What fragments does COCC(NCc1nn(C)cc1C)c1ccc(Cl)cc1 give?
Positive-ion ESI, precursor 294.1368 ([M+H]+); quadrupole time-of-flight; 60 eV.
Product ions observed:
abundant (> 30 %):
109.0764
less abundant (5–30 %):
102.0466; 101.0391; 91.0546; 82.0659; 68.0503; 80.0503; 137.0156
low abundance (≤ 5 %):
134.0728; 75.0237; 81.0580; 77.0391
